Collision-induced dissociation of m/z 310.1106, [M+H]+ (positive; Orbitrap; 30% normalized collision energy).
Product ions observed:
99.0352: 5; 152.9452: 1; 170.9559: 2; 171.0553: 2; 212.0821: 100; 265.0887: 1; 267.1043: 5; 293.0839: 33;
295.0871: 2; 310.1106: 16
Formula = C16H12FN5O
Smiles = CC1(c2ncncc2F)NC(=O)c2cc(-c3cn[nH]c3)ccc21
